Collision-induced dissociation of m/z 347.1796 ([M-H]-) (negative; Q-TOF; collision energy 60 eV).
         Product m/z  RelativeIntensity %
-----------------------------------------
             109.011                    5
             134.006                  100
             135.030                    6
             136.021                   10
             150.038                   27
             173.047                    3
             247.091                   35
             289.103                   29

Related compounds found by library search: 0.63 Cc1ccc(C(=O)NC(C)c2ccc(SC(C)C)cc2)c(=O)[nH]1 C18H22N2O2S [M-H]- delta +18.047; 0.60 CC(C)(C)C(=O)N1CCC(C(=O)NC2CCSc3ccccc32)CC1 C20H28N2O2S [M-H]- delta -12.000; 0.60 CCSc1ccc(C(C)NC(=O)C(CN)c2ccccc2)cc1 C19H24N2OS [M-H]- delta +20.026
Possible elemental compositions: C19H28N2O2S (-0.8 ppm), C16H26F2N2O4 (+2.3 ppm), C11H25ClN10O (-9.4 ppm); 42 CHNOPSFCl formulas within 10 ppm
Based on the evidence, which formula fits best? C19H28N2O2S
Key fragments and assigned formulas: 289.103 C15H17N2O2S-; 247.091 C13H15N2OS-; 150.038 C8H8NS-
Structure, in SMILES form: c1(C(C)NC(=O)C2CCN(C(C)=O)CC2)ccc(SC(C)C)cc1
